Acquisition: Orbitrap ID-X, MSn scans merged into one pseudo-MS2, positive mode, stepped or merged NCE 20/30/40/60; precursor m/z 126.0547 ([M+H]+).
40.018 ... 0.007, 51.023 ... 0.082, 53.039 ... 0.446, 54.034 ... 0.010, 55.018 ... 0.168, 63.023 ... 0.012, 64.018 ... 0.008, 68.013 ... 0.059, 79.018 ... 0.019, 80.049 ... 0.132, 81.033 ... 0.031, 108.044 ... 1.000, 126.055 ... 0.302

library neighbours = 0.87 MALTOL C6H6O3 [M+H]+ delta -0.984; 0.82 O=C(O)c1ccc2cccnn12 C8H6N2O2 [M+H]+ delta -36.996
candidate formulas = C6H7NO2 (-2.0 ppm)
formula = C6H7NO2
class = Organoheterocyclic compounds > Pyridines and derivatives > Hydroxypyridines
np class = Alkaloids; Nicotinic acid alkaloids; Pyridine alkaloids
smiles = OCc1ccc(O)cn1
name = 6-(hydroxymethyl)pyridin-3-ol
